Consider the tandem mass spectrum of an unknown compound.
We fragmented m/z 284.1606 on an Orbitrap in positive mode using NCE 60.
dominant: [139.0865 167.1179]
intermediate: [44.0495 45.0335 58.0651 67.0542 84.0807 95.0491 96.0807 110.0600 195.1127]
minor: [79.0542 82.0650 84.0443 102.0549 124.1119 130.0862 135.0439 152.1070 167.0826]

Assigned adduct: [M+H]+. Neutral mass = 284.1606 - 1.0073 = 283.1533 Da.
The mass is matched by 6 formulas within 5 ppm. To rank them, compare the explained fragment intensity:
C13H21N3O4 +0.4 ppm, 99%
C11H23F2N3OS +1.2 ppm, 34%
C14H17N7 -4.3 ppm, 29%
C10H22FN3O5 -3.6 ppm, 21%
C8H22ClN7O2 +3.4 ppm, 20%
Fragment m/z 195.1127 (C10H15N2O2+) is derivable from C13H21N3O4 only; C11H23F2N3OS lacks the atoms for it.
Final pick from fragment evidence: C13H21N3O4, at +0.4 ppm, RDBE 5.
Taking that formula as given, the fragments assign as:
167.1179 C9H15N2O+, loss of C4H7NO3
139.0865 C7H11N2O+, loss of C6H11NO3
110.0600 C6H8NO+, loss of C7H14N2O3
96.0807 C6H10N+, loss of C7H12N2O4
67.0542 C5H7+, loss of C8H15N3O4
In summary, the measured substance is C(OC)C(=O)NCCCN1C(=O)NC2(CCCC2)C1=O, of composition C13H21N3O4.
